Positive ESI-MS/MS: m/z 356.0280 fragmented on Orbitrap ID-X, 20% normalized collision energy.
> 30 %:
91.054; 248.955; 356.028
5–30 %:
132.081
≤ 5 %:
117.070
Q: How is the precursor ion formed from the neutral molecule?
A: [M+H]+
Q: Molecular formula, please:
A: C18H14BrNO2
Q: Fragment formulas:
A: 248.955 C11H6BrO2+; 132.081 C9H10N+; 91.054 C7H7+
Q: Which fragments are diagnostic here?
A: 91.054 = benzyl/tropylium
Q: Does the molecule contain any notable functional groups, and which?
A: amide; benzene ring; aryl bromide
Q: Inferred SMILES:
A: O=C(NCc1ccccc1)C1=Cc2cc(Br)ccc2OC=C1
